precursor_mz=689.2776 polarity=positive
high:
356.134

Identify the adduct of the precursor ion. [2M+Na]+. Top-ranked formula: C15H19N5O4. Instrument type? Bruker timsTOF Pro 2. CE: 20 eV. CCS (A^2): 258.1.
